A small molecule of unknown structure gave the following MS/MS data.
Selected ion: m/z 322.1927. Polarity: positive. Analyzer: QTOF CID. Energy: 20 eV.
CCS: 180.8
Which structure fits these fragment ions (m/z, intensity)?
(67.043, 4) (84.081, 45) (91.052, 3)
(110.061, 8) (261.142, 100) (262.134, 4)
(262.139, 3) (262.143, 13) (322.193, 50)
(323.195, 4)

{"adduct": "[M+H]+", "neutral_mass": "321.1853", "formula": "C17H24FN3O2", "groups": "amide, urea, benzene ring, aryl fluoride", "smiles": "CC1CCCC1NC(=O)NCCNC(=O)Cc1ccc(F)cc1"}
